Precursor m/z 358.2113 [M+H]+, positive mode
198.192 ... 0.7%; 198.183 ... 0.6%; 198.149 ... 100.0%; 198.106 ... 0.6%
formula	C20H27N3O3
fragments	198.149 C11H20NO2+
smiles	O1CCC2(CC1)COCCN(C(C)c1nc(-c3ccccc3C)no1)C2
instrument	Orbitrap ID-X
collision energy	NCE 20%
